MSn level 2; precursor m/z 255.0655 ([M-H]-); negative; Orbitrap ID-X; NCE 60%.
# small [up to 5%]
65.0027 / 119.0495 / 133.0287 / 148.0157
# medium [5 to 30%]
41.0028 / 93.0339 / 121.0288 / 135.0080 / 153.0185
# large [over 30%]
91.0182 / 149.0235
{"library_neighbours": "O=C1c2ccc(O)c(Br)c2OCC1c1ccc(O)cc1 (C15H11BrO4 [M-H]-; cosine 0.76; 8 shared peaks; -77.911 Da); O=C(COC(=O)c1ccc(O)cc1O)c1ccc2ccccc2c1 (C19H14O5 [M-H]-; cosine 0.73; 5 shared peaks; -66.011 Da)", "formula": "C15H12O4", "precursor_ion": "C15H11O4-", "fragments": "149.0235 C8H5O3-, 148.0157 C8H4O3-, 135.0080 C7H3O3-, 133.0287 C8H5O2-, 121.0288 C7H5O2-, 93.0339 C6H5O-, 91.0182 C6H3O-, 41.0028 C2HO-", "class": "Isoflavans", "np_class": "Shikimates and Phenylpropanoids; Isoflavonoids; Isoflavanones", "groups": "ketone; phenol; benzene ring", "smiles": "C1(c2ccc(O)cc2)COc2cc(O)ccc2C1=O", "name": "s-dihydrodaidzein", "reported_from": "Pericopsis mooniana, Glycyrrhiza uralensis"}
